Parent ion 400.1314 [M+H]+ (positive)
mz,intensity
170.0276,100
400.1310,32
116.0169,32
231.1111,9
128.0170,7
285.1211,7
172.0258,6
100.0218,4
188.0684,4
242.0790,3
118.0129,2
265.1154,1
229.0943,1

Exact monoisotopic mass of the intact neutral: 399.1228. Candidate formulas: C18H20F3N3O2S (+3.2 ppm), C13H21ClF3N7S (+5.4 ppm), C22H23Cl2N3 (-7.0 ppm), C12H26ClN7O2S2 (-9.2 ppm); 155 CHNOPSFCl formulas within 10 ppm. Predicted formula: C18H20F3N3O2S. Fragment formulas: 285.1211 C14H16F3N2O+, 231.1111 C11H14F3N2+, 188.0684 C9H9F3N+, 170.0276 C7H8NO2S+, 128.0170 C5H6NOS+, 116.0169 C4H6NOS+, 100.0218 C4H6NS+. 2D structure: Cc1csc(=O)n1CCC(=O)N1CCN(c2cccc(C(F)(F)F)c2)CC1. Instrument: Bruker timsTOF Pro 2. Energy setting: stepped 20/40/60 eV. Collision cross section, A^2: 183.6.
